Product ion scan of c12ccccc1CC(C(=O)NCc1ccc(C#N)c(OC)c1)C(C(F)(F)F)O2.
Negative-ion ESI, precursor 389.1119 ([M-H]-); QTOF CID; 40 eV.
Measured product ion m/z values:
# major, above 30% of base peak
131.037 [C8H5NO-] 146.061 [C9H8NO-] 227.026 228.034 241.042 243.058 256.065 [C14H9FN2O2-] 314.068 [C17H9F3N2O-]
# moderate, 5-30%
93.035 [C6H5O-] 141.035 [C10H5O-] 155.038 [C10H5NO-] 156.032 [C9H4N2O-] 161.040 171.056 [C10H7N2O-] 285.068 286.074 [C18H10N2O2-] 313.063 316.067 329.091 [C18H12F3N2O-] 334.075
Collision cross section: 185.8
